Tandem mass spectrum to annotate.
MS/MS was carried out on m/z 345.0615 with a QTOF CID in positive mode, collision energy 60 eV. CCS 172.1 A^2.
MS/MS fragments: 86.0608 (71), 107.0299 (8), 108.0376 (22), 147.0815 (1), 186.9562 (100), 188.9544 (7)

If [M+H]+ is correct, the neutral compound is 345.0615 - 1.0073 = 344.0542 Da.
Elemental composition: C14H18BrFN2O2, +1.9 ppm, RDBE 6.
Sub-formulas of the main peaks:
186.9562 C7H5BrF+, loss of C7H14N2O2
108.0376 C7H5F+, loss of C7H14BrN2O2
107.0299 C7H4F+, loss of C7H15BrN2O2
86.0608 C4H8NO+, loss of C10H11BrFNO
Compound: N-[(5-bromo-2-fluorophenyl)methyl]-N-ethylmorpholine-3-carboxamide. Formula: C14H18BrFN2O2. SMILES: CCN(Cc1cc(Br)ccc1F)C(=O)C1COCCN1.
